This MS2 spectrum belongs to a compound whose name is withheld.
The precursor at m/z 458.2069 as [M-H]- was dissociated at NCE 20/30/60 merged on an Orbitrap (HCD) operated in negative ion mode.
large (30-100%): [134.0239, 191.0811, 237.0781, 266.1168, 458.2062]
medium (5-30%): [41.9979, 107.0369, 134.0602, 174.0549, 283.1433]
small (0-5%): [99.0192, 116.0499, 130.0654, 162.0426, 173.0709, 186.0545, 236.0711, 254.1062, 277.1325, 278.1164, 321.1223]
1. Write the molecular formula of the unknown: C27H29N3O4
2. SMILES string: CCOc1ccc(NC(=O)C(Cc2ccccc2)NC(=O)CNC(=O)c2ccc(C)cc2)cc1
